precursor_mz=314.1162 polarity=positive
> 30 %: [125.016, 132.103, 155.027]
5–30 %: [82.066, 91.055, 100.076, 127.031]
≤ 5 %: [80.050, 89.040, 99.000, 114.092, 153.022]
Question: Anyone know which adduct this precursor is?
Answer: [M+H]+
Question: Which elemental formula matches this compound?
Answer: C15H20ClNO4
Question: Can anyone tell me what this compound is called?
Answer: 2-(5-chloro-2-methoxyphenyl)-1-[(2S,4R)-2-(hydroxymethyl)-4-methoxypyrrolidin-1-yl]ethan-1-one
Question: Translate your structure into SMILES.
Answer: COc1ccc(Cl)cc1CC(=O)N1CC(OC)CC1CO
Question: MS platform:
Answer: Bruker timsTOF Pro 2
Question: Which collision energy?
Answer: 40 eV
Question: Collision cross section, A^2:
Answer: 169.5
